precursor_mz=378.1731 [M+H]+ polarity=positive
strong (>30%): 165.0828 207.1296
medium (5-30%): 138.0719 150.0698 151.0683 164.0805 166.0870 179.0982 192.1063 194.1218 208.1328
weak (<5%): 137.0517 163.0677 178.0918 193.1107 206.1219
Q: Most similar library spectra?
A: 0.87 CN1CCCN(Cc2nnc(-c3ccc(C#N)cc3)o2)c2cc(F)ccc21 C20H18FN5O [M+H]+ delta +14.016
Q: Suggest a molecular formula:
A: C21H20FN5O
Q: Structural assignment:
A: n1nc(-c2ccc(C#N)cc2)oc1CN1CCN(CCC)c2ccc(F)cc21
Q: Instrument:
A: Bruker timsTOF Pro 2
Q: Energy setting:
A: 40 eV
Q: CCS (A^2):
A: 196.1
